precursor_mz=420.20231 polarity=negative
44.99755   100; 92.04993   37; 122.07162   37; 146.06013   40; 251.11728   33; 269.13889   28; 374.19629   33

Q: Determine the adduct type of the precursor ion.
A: [M+HCOO]-
Q: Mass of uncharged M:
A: 375.2059
Q: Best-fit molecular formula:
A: C22H25N5O
Q: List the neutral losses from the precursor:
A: CH2O2 (formic acid from the adduct) to 374.19629
Q: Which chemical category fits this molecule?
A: Amino acids, peptides, and analogues
Q: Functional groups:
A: amide; benzene ring; pyridine; pyrimidine
Q: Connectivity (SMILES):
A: Cc1cc(C)nc(NC(Cc2ccccc2)C(=O)NCCc2ccncc2)n1
Q: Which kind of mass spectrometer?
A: Orbitrap ID-X, MSn scans merged into one pseudo-MS2
Q: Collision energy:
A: NCE 15/20/40/60 merged
